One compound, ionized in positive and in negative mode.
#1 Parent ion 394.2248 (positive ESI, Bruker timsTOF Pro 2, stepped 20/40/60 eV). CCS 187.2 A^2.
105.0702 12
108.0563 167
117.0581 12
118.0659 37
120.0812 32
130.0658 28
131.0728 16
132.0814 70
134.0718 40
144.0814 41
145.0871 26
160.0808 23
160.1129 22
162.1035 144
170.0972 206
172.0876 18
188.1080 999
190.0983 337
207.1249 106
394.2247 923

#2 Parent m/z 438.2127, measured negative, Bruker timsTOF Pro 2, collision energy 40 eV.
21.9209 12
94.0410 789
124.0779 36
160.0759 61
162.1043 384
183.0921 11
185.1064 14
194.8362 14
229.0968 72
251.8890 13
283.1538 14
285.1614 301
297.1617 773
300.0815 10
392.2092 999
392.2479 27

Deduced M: 393.2175 from 394.2248 as [M+H]+, 393.2145 from 438.2127 as [M+HCOO]-.
- Formula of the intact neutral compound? C22H27N5O2
- Assign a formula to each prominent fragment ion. from the [M+H]+ precursor, 190.0983 C10H12N3O+; 188.1080 C12H14NO+; 170.0972 C12H12N+; 162.1035 C9H12N3+; 108.0563 C5H6N3+
- Best-matching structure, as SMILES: N1(c2cccc(C(C)NC(=O)C3CCN(c4cnccn4)CC3)c2)CCCC1=O
